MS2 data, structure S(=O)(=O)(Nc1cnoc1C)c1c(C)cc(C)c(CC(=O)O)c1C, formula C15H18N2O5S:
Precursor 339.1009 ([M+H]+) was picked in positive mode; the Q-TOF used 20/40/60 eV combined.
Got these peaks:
79.0556	4
91.0549	21	C7H7+
103.0551	5
105.0705	16
107.0861	10
115.0545	7	C9H7+
116.0624	10	C9H8+
117.0700	4	C9H9+
121.1016	11	C9H13+
131.0865	31	C10H11+
135.0813	20	C9H11O+
149.0967	26	C10H13O+
159.0809	23	C11H11O+
177.0917	100	C11H13O2+
205.0978	8
293.0950	8	C14H17N2O3S+
